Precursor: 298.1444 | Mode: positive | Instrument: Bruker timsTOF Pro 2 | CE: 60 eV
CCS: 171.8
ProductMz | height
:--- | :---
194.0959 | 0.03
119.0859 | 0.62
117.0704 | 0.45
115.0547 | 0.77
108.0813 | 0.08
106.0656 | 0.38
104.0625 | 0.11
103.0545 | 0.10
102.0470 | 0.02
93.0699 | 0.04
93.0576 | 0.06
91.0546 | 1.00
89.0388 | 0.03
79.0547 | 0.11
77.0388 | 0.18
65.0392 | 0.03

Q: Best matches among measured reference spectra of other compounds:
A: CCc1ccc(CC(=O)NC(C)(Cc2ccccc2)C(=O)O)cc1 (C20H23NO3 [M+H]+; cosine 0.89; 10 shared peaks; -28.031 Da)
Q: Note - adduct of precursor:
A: [M+H]+
Q: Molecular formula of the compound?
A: C18H19NO3
Q: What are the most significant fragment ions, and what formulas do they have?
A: 119.0859 C9H11+, 117.0704 C9H9+, 115.0547 C9H7+, 106.0656 C7H8N+, 91.0546 C7H7+
Q: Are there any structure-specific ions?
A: 91.0546 = benzyl/tropylium, 77.0388 = phenyl
Q: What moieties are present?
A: carboxylic acid, amide, benzene ring
Q: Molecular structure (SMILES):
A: Cc1ccc(C)c(CC(=O)Nc2cccc(CC(=O)O)c2)c1
Q: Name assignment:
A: 2-{3-[2-(2,5-dimethylphenyl)acetamido]phenyl}acetic acid
